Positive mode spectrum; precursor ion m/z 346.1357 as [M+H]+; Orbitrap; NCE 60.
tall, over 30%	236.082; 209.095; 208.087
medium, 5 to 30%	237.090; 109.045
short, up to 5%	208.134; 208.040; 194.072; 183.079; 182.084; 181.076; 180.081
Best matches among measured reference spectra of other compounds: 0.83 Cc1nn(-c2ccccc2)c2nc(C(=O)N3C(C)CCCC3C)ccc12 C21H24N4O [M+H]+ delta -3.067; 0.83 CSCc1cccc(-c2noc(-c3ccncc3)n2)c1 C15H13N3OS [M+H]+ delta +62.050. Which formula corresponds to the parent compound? C21H16FN3O. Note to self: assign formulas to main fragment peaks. 237.090 C14H11N3O+; 236.082 C14H10N3O+; 208.087 C13H10N3+; 109.045 C7H6F+. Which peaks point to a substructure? 109.045 = fluorobenzyl. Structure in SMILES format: c1cc(-c2cn[nH]c2-c2cccc(OCc3ccc(F)cc3)c2)ccn1. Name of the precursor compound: LolCDE-IN-1.
